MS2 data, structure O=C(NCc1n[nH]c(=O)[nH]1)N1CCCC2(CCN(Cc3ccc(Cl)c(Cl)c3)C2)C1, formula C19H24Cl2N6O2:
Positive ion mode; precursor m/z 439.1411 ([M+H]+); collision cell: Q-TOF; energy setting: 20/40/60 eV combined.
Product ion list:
122.9999 ... 2, 138.0919 ... 3, 158.9771 ... 100, 266.0510 ... 3, 299.1084 ... 15
325.0877 ... 23, 439.1423 ... 66
